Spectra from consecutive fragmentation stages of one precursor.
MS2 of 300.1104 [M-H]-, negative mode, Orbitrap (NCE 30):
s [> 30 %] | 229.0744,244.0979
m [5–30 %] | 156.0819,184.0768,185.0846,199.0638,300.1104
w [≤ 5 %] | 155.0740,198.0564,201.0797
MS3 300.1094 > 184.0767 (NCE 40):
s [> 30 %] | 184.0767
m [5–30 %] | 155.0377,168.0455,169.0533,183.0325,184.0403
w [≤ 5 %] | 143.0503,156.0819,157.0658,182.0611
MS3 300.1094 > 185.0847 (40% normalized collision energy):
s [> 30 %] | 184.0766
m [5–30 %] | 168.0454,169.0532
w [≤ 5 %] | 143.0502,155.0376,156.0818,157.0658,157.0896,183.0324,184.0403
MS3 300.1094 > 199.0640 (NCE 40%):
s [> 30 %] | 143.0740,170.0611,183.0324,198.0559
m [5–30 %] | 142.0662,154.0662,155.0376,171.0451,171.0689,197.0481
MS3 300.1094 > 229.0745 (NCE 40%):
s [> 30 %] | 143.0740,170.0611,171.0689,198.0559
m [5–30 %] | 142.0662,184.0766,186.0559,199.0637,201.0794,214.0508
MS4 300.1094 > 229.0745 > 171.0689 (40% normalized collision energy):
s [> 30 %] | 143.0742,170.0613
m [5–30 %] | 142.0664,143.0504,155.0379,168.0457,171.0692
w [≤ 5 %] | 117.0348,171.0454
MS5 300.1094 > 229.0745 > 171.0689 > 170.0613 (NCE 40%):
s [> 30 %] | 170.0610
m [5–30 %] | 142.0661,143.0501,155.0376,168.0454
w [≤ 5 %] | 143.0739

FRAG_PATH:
C14H14N5O3- -(C2H4N4O2)-> C12H10NO-
C14H14N5O3- -(C2H3N4O2)-> C12H11NO-
C14H14N5O3- -(C2H5N4O)-> C12H9NO2-
Anyone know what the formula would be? C14H15N5O3. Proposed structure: COC(=O)C1=C(C)Nc2nnnn2C1c1cccc(OC)c1.
